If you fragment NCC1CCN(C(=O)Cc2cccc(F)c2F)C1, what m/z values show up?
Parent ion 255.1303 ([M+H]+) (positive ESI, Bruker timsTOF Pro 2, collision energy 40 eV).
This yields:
Peak,mz,Height,annotation
1,142.0468,117,C7H6F2N+
2,142.0413,36,
3,140.0296,68,C7H4F2N+
4,130.0469,50,
5,129.1063,23,
6,122.0433,52,
7,122.0378,48,
8,101.0199,33,
9,98.0971,1000,C6H12N+
10,84.0812,201,C5H10N+
11,82.0644,51,C5H8N+
12,70.0650,44,C4H8N+
13,69.0701,572,C5H9+
14,67.0555,29,C5H7+
CCS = 162.4
